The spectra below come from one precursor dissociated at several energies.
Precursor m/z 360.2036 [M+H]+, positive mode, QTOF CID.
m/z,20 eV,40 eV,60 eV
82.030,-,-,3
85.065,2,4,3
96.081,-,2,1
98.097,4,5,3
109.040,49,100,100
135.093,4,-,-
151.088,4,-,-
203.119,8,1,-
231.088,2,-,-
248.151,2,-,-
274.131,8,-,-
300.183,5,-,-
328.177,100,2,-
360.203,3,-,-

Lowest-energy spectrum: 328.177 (C17H22N5O2+) on top. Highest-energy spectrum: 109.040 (C5H5N2O+) on top.
FRAGMENTS	328.177 C17H22N5O2+; 109.040 C5H5N2O+
FORMULA	C18H25N5O3
SMILES	COC(C(=O)N1CCCCCC1c1noc(-c2cnn(C)c2)n1)C1CC1
